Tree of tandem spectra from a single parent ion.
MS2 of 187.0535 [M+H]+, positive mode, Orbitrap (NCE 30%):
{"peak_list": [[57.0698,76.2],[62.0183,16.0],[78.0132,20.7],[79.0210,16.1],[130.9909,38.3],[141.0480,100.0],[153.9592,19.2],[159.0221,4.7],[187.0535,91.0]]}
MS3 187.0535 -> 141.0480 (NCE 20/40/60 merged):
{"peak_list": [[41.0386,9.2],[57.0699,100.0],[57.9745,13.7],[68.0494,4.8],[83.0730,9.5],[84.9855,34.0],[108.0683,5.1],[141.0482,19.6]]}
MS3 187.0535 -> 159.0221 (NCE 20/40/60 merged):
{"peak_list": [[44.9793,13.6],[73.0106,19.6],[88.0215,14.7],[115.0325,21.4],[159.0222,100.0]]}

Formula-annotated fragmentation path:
C7H11N2O2S+ -(CH2O2)-> C6H9N2S+
C7H11N2O2S+ -(C2H4)-> C5H7N2O2S+
1. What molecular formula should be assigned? C7H10N2O2S
2. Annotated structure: C(=O)(O)c1nnc(C(C)(C)C)s1
